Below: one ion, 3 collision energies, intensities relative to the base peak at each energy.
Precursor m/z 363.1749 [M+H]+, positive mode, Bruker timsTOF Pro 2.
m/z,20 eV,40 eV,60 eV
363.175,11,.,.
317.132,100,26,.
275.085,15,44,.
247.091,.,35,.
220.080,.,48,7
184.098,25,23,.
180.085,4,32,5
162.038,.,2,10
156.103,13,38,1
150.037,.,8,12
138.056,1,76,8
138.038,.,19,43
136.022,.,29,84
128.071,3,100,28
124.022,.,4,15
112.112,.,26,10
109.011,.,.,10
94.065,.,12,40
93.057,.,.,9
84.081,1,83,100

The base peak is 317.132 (C17H21N2O2S+) when the collision energy is low and 84.081 (C5H10N+) when it is high.
{"fragments": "317.132 C17H21N2O2S+; 275.085 C14H15N2O2S+; 247.091 C13H15N2OS+; 220.080 C12H14NOS+; 184.098 C9H14NO3+; 180.085 C10H14NS+; 162.038 C9H8NS+; 156.103 C8H14NO2+", "formula": "C19H26N2O3S", "smiles": "CCOC(=O)N1CCC(C(=O)N2CCC(C)Sc3ccccc32)CC1"}
